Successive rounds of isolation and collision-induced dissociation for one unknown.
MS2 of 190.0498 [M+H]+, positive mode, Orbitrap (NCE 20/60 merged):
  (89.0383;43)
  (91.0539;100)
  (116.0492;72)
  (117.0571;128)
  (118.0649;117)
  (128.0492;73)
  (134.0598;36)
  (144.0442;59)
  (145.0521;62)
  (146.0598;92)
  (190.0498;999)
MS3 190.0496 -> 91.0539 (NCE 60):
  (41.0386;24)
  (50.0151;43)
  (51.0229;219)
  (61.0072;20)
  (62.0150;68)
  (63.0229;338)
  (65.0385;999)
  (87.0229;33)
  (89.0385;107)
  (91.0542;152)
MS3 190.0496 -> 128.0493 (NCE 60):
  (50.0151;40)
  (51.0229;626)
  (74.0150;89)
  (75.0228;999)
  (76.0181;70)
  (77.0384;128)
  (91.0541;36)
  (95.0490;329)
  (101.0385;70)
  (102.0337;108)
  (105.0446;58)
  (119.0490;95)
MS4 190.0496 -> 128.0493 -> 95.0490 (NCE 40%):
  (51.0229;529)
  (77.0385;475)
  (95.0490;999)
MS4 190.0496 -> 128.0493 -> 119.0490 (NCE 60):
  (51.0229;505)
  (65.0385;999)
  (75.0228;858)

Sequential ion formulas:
C10H8NO3+ -(CH2O3)-> C9H6N+
formula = C10H7NO3
class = Quinoline carboxylic acids
smiles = c12ncccc1c(C(=O)O)ccc2O
